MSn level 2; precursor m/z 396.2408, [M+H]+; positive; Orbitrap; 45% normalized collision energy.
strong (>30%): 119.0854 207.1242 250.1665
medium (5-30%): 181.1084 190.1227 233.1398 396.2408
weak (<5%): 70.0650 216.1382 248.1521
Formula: C22H29N5O2
Smiles: O1CCN(c2cc(N3CCN(C(=O)Cc4cccc(CC)c4)CC3)ncn2)CC1
